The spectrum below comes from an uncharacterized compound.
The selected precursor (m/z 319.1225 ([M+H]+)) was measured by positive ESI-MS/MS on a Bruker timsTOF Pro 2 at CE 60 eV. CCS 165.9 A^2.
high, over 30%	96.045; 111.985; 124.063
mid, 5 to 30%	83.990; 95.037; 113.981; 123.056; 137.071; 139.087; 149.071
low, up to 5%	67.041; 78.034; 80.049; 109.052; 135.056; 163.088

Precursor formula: C15H19N4O2S+. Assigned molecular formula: C15H18N4O2S. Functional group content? amide, aniline nitrogen, pyridine, pyrrolidine, thiazole. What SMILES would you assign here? CN(C)c1ncccc1OC1CCN(C(=O)c2cscn2)C1.
